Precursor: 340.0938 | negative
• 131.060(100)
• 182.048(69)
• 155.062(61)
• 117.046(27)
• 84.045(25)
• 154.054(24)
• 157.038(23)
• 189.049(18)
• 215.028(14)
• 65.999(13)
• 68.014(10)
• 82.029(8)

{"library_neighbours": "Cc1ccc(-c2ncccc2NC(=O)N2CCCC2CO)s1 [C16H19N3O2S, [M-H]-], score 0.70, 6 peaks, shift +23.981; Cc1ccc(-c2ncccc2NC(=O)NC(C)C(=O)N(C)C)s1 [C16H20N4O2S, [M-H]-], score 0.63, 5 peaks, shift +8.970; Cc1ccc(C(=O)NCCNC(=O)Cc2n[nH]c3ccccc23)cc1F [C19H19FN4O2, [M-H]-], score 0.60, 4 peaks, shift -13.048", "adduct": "[M-H]-", "neutral_mass": "341.1010", "formula": "C15H17F2N3O2S", "fragments": "215.028 C11H7N2OS-; 189.049 C10H9N2S-; 84.045 C4H6NO-; 82.029 C4H4NO-; 68.014 C3H2NO-", "smiles": "Cc1ccc(-c2ncccc2NC(=O)N(CCO)CC(F)F)s1", "instrument": "Bruker timsTOF Pro 2", "collision_energy": "60 eV", "ccs": "174.5"}
